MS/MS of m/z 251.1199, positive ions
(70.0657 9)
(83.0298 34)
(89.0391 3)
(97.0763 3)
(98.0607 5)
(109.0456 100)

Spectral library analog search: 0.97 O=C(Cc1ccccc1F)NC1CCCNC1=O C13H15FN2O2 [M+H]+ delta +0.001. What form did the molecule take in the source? [M+H]+. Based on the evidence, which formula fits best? C13H15FN2O2. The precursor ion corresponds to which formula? C13H16FN2O2+. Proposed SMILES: O=C(Cc1cccc(F)c1)NC1CCCNC1=O. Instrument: Bruker timsTOF Pro 2. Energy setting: 60 eV.
